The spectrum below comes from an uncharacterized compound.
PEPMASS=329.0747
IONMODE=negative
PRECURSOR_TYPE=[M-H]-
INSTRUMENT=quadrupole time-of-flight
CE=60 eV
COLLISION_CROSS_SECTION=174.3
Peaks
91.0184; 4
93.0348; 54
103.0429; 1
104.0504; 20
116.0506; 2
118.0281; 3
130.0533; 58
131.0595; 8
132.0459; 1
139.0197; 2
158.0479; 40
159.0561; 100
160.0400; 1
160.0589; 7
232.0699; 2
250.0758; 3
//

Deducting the [M-H]- adduct from the precursor gives 329.0747 + 1.0073 = 330.0820 Da.
10 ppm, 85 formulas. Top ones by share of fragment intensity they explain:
C8H14F3N6O3P +0.8 ppm, 100%
C17H12F2N2O3 +1.1 ppm, 100%
C14H13F3N2O4 -2.3 ppm, 100%
The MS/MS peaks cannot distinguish C17H12F2N2O3 from C14H13F3N2O4. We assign C17H12F2N2O3 (+1.1 ppm error, RDBE 12).
Working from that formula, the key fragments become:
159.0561 C9H7N2O-, loss of C8H4F2O2
158.0479 C9H6N2O-, loss of C8H5F2O2
130.0533 C8H6N2-, loss of C9H5F2O3
118.0281 C7H4NO-, loss of C10H7F2NO2
104.0504 C7H6N-, loss of C10H5F2NO3
93.0348 C6H5O-, loss of C11H6F2N2O2
91.0184 C6H3O-, loss of C11H8F2N2O2
Matched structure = 2-(difluoromethoxy)-N-[4-(1,3-oxazol-5-yl)phenyl]benzamide, C17H12F2N2O3, FC(F)Oc1ccccc1C(=O)Nc1ccc(-c2cnco2)cc1
